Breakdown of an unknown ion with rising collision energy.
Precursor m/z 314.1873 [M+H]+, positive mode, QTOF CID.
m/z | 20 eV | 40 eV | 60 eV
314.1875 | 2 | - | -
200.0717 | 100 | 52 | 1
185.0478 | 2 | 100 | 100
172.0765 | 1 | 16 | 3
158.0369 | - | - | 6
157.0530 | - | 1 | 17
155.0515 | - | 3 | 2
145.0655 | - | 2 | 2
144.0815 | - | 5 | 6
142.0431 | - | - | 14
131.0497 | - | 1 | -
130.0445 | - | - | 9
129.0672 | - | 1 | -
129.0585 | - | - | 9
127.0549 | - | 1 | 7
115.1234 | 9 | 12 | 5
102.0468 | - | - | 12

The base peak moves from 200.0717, C12H10NO2+, at the lowest energy to 185.0478, C11H7NO2+, at the highest.
Assigned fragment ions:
200.0717 C12H10NO2+; 185.0478 C11H7NO2+; 172.0765 C11H10NO+; 157.0530 C10H7NO+; 142.0431 C10H6O+; 115.1234 C6H15N2+
Based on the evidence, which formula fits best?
C18H23N3O2
Tentative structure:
COc1ccccc1-c1c[nH]cc1C(=O)N1CCN(C)CC1C
